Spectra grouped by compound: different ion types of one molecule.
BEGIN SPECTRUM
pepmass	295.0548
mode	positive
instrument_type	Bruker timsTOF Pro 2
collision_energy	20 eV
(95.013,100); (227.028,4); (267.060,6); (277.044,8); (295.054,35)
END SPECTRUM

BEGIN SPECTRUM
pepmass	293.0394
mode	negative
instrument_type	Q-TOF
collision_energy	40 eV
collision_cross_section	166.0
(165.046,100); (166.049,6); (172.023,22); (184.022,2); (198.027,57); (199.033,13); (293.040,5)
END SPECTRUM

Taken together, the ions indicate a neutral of 294.0475 from 295.0548 as [M+H]+; 294.0467 from 293.0394 as [M-H]-.
Q: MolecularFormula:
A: C16H10N2O2S
Q: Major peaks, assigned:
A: from the [M+H]+ precursor, 277.044 C16H9N2OS+; 267.060 C15H11N2OS+; 227.028 C12H7N2OS+; 95.013 C5H3O2+
Q: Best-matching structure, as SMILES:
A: N#Cc1cc(-c2ccccc2)sc1NC(=O)c1ccoc1
